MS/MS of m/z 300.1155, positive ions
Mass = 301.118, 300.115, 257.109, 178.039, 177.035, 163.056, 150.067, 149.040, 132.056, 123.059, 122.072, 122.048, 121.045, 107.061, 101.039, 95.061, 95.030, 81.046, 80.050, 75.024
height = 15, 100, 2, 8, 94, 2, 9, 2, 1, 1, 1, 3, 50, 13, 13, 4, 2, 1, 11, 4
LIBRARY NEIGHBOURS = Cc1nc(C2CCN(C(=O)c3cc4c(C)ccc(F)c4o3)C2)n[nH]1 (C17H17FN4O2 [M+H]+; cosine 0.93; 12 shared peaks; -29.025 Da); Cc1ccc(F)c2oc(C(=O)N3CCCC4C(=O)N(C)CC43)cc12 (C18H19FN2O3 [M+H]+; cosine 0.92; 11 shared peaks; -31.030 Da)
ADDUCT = [M+H]+
NEUTRAL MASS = 299.1070
CANDIDATE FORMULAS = C11H17F4N3S (+1.0 ppm), C16H14FN3O2 (+4.1 ppm), C14H22NO2PS (-8.9 ppm); 33 CHNOPSFCl formulas within 10 ppm
FORMULA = C16H14FN3O2
PRECURSOR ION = C16H15FN3O2+
SMILES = Cc1ccc(F)c2oc(C(=O)N3CCc4cn[nH]c4C3)cc12
NAME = 6-(7-fluoro-4-methyl-1-benzofuran-2-carbonyl)-1H,4H,5H,6H,7H-pyrazolo[3,4-c]pyridine
INSTRUMENT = Bruker timsTOF Pro 2
COLLISION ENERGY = 20/40/60 eV combined
CCS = 170.4
